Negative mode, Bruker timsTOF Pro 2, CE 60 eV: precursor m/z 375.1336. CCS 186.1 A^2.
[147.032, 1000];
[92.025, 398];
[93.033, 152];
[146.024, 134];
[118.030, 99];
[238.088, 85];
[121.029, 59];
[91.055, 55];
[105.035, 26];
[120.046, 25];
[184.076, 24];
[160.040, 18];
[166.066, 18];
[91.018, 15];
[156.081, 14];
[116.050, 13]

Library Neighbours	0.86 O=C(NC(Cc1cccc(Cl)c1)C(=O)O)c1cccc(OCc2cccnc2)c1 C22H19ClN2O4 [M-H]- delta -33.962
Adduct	[M-H]-
Neutral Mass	376.1423
Formula	C22H20N2O4
Precursor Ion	C22H19N2O4-
Smiles	O=C(NC(Cc1ccccc1)C(=O)O)c1cccc(OCc2cccnc2)c1
